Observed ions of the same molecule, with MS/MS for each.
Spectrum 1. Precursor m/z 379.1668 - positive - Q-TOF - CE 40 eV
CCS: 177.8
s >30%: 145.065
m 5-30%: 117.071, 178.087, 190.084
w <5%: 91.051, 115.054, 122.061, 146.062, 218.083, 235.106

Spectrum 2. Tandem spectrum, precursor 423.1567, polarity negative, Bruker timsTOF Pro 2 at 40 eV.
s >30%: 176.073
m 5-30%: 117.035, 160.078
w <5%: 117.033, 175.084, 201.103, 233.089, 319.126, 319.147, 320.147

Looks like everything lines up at 378.1595 from 379.1668 as [M+H]+, 378.1585 from 423.1567 as [M+HCOO]- neutral.
Question: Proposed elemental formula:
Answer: C22H22N2O4
Question: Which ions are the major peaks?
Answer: from the [M+H]+ precursor, 178.087 C10H12NO2+, 145.065 C10H9O+, 117.071 C9H9+
Question: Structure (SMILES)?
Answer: c12ccccc1oc(C(C)NC(=O)COc1cccc(N3CCCC3=O)c1)c2
